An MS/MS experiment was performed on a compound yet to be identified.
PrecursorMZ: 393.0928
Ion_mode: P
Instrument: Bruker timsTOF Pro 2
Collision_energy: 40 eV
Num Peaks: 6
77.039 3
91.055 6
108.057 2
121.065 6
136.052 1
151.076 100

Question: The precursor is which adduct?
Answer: [M+H]+
Question: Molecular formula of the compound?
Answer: C17H21BrN4O2
Question: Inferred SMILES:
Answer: COc1cc(CN2CCC(Nc3ncncc3Br)C2)cc(OC)c1
